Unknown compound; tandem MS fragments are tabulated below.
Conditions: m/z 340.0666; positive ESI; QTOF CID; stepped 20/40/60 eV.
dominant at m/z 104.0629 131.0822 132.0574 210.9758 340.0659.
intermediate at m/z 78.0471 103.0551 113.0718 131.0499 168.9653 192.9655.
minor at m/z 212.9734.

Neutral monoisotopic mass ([M+H]+): 340.0666 - 1.0073 = 339.0593 Da
Elemental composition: C14H18BrN3O2, +3.2 ppm, RDBE 7.
Assigned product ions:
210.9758 C9H8BrO+, loss of C5H11N3O
192.9655 C9H6Br+, loss of C5H13N3O2
168.9653 C7H6Br+, loss of C7H13N3O2
131.0499 C9H7O+, loss of C5H12BrN3O
113.0718 C5H9N2O+, loss of C9H10BrNO
104.0629 C8H8+, loss of C6H11BrN3O2
103.0551 C8H7+, loss of C6H12BrN3O2
Substructures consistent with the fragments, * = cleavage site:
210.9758 *C(=O)c1cc(Br)ccc1CC
168.9653 *Cc1ccc(Br)cc1*
131.0499 *C(=O)c1cc(*)ccc1CC
113.0718 *CC(C*)NC(=O)NC
Annotated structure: 1-[1-(5-bromo-2-ethylbenzoyl)azetidin-3-yl]-3-methylurea (C14H18BrN3O2), CCc1ccc(Br)cc1C(=O)N1CC(NC(=O)NC)C1
